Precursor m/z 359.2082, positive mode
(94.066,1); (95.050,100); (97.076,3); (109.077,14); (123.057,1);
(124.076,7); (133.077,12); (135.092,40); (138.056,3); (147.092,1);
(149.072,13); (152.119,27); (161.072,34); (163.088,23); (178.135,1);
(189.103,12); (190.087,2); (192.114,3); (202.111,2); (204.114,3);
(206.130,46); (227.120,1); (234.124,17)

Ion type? [M+H]+. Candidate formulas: C19H26N4O3 (+1.2 ppm), C11H30N6O5S (+3.0 ppm), C16H32F2O4S (+5.5 ppm), C19H26F4N2 (-6.4 ppm); 44 CHNOPSFCl formulas within 10 ppm. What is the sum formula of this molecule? C19H26N4O3. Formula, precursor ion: C19H27N4O3+. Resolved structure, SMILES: CCN1C(=O)CC(C(=O)N(C)Cc2occc2C)C1c1cnn(C)c1C. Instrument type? Bruker timsTOF Pro 2. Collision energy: 40 eV. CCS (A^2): 187.9.
